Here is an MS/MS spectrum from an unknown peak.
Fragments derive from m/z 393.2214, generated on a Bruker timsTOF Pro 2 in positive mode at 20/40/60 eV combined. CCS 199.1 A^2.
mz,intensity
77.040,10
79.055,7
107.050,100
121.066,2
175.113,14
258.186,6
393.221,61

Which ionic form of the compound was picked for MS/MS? [M+H]+. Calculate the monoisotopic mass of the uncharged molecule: 392.2134. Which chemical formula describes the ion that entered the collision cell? C21H33N2O3S+. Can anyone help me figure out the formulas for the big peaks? 258.186 C17H24NO+, 175.113 C12H15O+, 107.050 C7H7O+, 79.055 C6H7+, 77.040 C6H5+. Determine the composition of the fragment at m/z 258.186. C17H24NO+. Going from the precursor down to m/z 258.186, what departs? C4H9NO2S. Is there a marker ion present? 77.040 = phenyl. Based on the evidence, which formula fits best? C21H32N2O3S. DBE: 7. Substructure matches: tertiary amine, benzene ring, piperidine. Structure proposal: c1ccc(CN2CCC(N3CCS(=O)(=O)CC3)CC2)c(OC2CCCC2)c1.
